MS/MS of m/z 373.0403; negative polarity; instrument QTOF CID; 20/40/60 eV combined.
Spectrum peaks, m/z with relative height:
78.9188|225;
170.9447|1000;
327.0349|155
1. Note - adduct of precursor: [M+HCOO]-
2. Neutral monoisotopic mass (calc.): 328.0423
3. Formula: C13H17BrN2O3
4. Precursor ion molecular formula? C14H18BrN2O5-
5. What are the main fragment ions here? 327.0349 C13H16BrN2O3-, 170.9447 C6H4BrO-, 78.9188 Br-
6. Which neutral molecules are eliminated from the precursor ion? CH2O2 (formic acid from the adduct) to 327.0349
7. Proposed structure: CC(=O)NCCNC(=O)CCOc1cccc(Br)c1
